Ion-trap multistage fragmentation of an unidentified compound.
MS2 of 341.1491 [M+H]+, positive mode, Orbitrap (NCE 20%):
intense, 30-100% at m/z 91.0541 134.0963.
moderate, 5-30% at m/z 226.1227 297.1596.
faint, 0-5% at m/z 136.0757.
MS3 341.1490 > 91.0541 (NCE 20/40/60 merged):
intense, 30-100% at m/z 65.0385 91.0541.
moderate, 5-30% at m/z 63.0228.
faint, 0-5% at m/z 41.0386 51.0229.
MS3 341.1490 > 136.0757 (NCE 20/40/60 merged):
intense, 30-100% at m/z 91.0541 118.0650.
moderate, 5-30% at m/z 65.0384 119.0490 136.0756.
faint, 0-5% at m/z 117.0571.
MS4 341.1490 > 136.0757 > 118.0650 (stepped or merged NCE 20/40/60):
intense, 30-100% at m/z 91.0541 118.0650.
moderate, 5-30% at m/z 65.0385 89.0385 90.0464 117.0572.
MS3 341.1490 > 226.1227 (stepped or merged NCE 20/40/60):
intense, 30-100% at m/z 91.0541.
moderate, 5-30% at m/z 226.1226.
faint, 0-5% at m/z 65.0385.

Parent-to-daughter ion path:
C19H21N2O4+ -(C12H14N2O4)-> C7H7+
C19H21N2O4+ -(C11H11NO3)-> C8H10NO+ -(H2O)-> C8H8N+
{"formula": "C19H20N2O4", "smiles": "CC(NC(=O)OCc1ccccc1)C(=O)NCC(=O)c1ccccc1"}
